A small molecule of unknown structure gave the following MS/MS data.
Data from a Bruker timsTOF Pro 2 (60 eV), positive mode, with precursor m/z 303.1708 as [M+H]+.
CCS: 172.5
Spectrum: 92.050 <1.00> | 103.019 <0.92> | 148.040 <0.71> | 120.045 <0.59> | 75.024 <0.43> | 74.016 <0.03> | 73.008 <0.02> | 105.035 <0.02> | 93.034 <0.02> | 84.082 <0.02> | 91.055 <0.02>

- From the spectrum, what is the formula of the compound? C17H22N2O3
- Any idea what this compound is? 3-[3-(cyclopropylmethoxy)piperidine-1-carbonyl]benzamide
- Annotated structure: NC(=O)c1cccc(C(=O)N2CCCC(OCC3CC3)C2)c1
